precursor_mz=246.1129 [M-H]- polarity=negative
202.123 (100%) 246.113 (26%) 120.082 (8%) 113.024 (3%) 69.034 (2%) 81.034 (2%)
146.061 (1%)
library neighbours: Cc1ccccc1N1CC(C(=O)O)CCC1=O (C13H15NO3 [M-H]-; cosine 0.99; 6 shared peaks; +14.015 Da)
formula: C14H17NO3
neutral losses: CO2 (carbon dioxide) to 202.123
smiles: Cc1ccc(N2CC(C(=O)O)CCC2=O)cc1C
name: 1-(3,4-dimethylphenyl)-6-oxopiperidine-3-carboxylic acid
instrument: Orbitrap ID-X
collision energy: NCE 20/30/60 merged
